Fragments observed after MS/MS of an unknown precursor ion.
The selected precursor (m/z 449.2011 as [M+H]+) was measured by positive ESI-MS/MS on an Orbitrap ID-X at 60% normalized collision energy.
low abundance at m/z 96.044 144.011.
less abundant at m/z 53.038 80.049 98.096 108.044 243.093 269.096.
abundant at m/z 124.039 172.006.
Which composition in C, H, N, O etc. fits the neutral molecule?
C22H29FN4O3S
Can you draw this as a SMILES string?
C1CN(S(=O)(=O)c2cc(C(=O)N3CCN(c4ccccc4F)CC3)n(C)c2)CCC1C
Compound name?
1-(2-FLUOROPHENYL)-4-{1-METHYL-4-[(4-METHYLPIPERIDIN-1-YL)SULFONYL]-1H-PYRROLE-2-CARBONYL}PIPERAZINE
